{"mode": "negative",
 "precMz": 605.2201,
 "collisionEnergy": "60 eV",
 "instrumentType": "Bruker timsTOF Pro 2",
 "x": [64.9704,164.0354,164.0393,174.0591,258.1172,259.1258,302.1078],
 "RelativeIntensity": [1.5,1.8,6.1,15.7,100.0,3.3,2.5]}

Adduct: [2M-H]-
Formula: C13H21NO5S
Fragments: 258.1172 C12H20NO3S-, 174.0591 C7H12NO2S-, 164.0393 C5H10NO3S-
Smiles: COCC1(S(=O)(=O)N2CCC3(C(=O)O)CCCC23)CC1
